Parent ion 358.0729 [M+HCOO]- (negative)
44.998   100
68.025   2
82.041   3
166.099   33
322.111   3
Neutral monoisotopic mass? 313.0749
Elemental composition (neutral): C14H17Cl2N3O
What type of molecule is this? Benzene and substituted derivatives / Halobenzenes
Canonical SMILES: CCCCC(O)(Cn1cncn1)c1ccc(Cl)cc1Cl
What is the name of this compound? Hexaconazole
MS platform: Orbitrap ID-X
CE: stepped or merged NCE 15/20/60
